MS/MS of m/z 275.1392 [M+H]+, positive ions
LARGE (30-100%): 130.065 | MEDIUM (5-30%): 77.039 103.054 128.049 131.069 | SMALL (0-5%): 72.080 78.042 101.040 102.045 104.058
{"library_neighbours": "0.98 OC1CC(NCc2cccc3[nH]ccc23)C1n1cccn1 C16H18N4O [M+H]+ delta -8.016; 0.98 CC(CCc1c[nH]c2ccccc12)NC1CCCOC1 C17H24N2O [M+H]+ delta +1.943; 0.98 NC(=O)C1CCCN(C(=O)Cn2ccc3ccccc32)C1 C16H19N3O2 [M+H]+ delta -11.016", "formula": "C15H18N2O3", "fragments": "130.065 C9H8N+, 128.049 C9H6N+, 77.039 C6H5+, 72.080 C4H10N+", "class": "Organic acids and derivatives > Carboxylic acids and derivatives", "np_class": "Amino acids and Peptides / Small peptides", "groups": "carboxylic acid, amide, benzene ring, indole", "smiles": "CC(C)C(NC(=O)Cc1c[nH]c2ccccc12)C(=O)O", "name": "2-[2-(1H-indol-3-yl)acetamido]-3-methylbutanoic acid", "instrument": "Bruker timsTOF Pro 2", "collision_energy": "60 eV", "ccs": "162.2"}
